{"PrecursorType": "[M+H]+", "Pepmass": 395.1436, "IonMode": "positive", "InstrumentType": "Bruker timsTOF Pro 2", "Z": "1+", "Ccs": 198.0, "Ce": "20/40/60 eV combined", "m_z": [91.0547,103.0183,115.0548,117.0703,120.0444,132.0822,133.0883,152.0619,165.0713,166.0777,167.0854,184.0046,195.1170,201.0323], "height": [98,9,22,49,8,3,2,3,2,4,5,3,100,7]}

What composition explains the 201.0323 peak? C7H9N2O3S+
Empirical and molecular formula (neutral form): C22H22N2O3S
Substructure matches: amide; sulfonamide; benzene ring
SMILES: CC(CNS(=O)(=O)c1ccc(C(N)=O)cc1)(c1ccccc1)c1ccccc1
